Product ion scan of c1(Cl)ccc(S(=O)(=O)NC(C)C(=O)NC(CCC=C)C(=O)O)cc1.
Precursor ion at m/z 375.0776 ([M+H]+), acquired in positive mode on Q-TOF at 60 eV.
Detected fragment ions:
75.023[42]|84.081[94]|111.000[1000]|139.006[87]|174.962[87]
Ion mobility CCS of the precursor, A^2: 185.5
